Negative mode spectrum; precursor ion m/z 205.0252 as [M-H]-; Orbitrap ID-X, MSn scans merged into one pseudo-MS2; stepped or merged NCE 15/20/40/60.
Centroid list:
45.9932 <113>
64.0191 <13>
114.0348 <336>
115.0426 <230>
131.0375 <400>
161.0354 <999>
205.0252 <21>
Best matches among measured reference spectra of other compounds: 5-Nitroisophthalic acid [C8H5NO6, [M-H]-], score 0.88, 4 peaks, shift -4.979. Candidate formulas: C7H8F2N2OS (-0.3 ppm), C9H6N2O4 (-1.4 ppm), C9H12ClFS (-3.6 ppm); 5 CHNOPSFCl formulas within 5 ppm. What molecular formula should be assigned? C9H6N2O4. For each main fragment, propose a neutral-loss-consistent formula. 161.0354 C8H5N2O2-; 131.0375 C8H5NO-; 115.0426 C8H5N-; 114.0348 C8H4N-; 45.9932 NO2-. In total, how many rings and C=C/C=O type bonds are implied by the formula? 8. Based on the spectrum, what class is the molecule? Organoheterocyclic compounds > Indoles and derivatives > Indolecarboxylic acids and derivatives. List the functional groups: carboxylic acid, nitro, benzene ring, indole. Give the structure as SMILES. O=C(O)c1cc2cccc([N+](=O)[O-])c2[nH]1. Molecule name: 7-Nitroindole-2-carboxylic acid.
